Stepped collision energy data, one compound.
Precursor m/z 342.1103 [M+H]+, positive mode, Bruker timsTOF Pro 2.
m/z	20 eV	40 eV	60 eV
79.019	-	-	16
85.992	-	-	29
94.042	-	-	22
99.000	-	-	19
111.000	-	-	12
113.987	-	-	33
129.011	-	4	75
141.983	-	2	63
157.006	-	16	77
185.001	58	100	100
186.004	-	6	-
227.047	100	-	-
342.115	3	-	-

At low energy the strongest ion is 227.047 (C11H12ClO3+), but at high energy 185.001 (C8H6ClO3+) outgrows it.
For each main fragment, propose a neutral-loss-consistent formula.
227.047 C11H12ClO3+; 185.001 C8H6ClO3+; 157.006 C7H6ClO2+; 129.011 C6H6ClO+; 111.000 C6H4Cl+; 79.019 C5H3O+
What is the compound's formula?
C16H20ClNO5
Molecular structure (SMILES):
CCCOc1c(Cl)cc(C(=O)N2CCCC2C(=O)O)cc1OC
